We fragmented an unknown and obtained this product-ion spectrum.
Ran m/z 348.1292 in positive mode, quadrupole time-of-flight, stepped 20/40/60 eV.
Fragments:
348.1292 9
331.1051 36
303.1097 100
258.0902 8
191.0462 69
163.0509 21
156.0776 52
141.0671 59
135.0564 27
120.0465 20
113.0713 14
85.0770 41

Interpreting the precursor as [M+H]+ gives M = 348.1292 - 1.0073, i.e. 347.1219 Da.
Of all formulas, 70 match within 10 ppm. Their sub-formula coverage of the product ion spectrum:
C15H20ClF2N3O2 +2.1 ppm, 100%
C13H19F2N5O2S -2.4 ppm, 100%
C15H17N5O5 -3.0 ppm, 100%
C14H23FN3O2PS -3.9 ppm, 100%
C13H16F3N5O3 +4.0 ppm, 98%
Result: C15H17N5O5 (-3.0 ppm, RDBE 10). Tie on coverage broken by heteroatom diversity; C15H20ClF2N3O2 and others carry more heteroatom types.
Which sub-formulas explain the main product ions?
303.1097 C14H15N4O4+, loss of formamide (or NH3 + CO) (CH3NO)
191.0462 C9H7N2O3+, loss of C6H11N3O2
156.0776 C6H10N3O2+, loss of C9H8N2O3
141.0671 C6H9N2O2+, loss of C9H9N3O3
85.0770 C4H9N2+, loss of C11H9N3O5
Fragment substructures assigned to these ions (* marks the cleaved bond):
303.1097 *CN1CCN(C(=O)Nc2cc(-c3ccoc3C)on2)CC1=O
191.0462 *C(=O)Nc1cc(-c2ccoc2C)on1
156.0776 *N1CCN(CC(N)=O)C(=O)C1
All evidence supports C15H17N5O5 with the connectivity Cc1occc1-c1cc(NC(=O)N2CCN(CC(N)=O)C(=O)C2)no1.
